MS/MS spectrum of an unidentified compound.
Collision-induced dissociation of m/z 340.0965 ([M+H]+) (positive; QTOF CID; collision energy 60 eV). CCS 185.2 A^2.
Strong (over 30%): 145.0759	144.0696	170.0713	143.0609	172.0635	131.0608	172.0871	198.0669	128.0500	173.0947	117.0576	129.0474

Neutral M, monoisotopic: 339.0889
Write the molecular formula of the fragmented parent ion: C14H18N3O5S+
Fragment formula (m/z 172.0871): C10H10N3+
m/z 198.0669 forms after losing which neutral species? C3H10O4S
Empirical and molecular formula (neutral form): C14H17N3O5S
RDBE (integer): 8
Translate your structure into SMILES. c1cc(-c2nn(C)cc2C(=O)O)ccc1NS(=O)(=O)CCOC
